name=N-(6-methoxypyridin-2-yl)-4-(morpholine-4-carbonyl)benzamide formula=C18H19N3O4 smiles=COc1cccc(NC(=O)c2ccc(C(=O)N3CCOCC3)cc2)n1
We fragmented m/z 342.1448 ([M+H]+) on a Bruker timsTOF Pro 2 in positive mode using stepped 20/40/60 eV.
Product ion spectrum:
75.0236;3
77.0393;4
91.0548;5
93.0216;16
103.0186;7
104.0264;6
105.0342;9
108.0448;29
117.0582;3
118.0648;2
126.0558;2
146.0606;5
160.0770;3
162.0923;8
190.0872;2
218.0821;49
237.0672;3
255.0774;4
324.1355;29
342.1457;100
Ion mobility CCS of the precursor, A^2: 190.1
